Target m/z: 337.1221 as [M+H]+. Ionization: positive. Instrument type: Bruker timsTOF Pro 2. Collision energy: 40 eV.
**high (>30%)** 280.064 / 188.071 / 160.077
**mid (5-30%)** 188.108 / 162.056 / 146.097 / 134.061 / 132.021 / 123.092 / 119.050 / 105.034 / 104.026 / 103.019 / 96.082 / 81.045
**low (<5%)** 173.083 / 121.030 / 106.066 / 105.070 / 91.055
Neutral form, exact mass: 336.1144. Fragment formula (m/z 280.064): C13H14NO4S+. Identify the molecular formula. C16H20N2O4S. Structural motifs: amide; benzene ring. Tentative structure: CN(C(=O)c1ccc(C(=O)NC2CC2)cc1)C1CCS(=O)(=O)C1.
